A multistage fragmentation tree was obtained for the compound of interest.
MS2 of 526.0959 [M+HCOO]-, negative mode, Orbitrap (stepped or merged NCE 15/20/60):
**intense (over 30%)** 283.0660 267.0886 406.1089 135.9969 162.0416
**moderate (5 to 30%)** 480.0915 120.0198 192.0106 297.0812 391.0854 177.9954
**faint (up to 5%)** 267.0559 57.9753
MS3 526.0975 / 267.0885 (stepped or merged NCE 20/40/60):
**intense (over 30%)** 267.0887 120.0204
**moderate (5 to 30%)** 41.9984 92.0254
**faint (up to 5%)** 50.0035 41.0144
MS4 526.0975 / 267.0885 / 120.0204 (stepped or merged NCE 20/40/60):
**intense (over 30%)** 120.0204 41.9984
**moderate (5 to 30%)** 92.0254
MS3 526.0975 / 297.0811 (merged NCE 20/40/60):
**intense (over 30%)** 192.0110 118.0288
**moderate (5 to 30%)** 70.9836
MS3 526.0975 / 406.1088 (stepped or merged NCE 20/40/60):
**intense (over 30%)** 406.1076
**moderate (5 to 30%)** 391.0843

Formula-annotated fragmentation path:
C24H21ClN5O5S-, minus C9H8ClNO4 gives C15H13N4OS-
Formula	C23H20ClN5O3S
Smiles	COc1ccc(NC(=O)CSc2nc3nccnc3c(=O)n2Cc2ccc(C)cc2)cc1Cl
Name	N-(3-chloro-4-methoxyphenyl)-2-({3-[(4-methylphenyl)methyl]-4-oxo-3,4-dihydropteridin-2-yl}sulfanyl)acetamide
